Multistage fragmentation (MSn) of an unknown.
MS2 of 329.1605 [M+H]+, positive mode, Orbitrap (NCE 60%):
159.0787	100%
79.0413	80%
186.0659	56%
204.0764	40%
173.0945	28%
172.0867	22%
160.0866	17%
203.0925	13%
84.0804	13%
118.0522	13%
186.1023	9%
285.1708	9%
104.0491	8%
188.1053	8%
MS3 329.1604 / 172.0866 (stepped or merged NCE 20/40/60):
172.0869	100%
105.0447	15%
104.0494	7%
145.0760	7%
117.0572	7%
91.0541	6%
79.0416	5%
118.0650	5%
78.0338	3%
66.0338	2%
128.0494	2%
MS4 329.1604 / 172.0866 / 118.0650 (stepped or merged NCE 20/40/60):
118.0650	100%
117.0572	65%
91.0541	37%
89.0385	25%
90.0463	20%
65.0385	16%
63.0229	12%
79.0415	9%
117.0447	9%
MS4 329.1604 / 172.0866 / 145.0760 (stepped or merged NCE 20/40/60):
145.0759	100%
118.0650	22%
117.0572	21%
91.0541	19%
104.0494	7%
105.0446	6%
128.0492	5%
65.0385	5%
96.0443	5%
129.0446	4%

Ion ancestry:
C17H21N4O3+, minus C7H11NO3 gives C10H10N3+, minus C2H2N2 gives C8H8N+
C17H21N4O3+, minus C7H11NO3 gives C10H10N3+, minus CHN gives C9H9N2+
Formula: C17H20N4O3
Smiles: c1(-c2cc(C(=O)N3CCCCC3CC(=O)O)n(C)n2)ccncc1
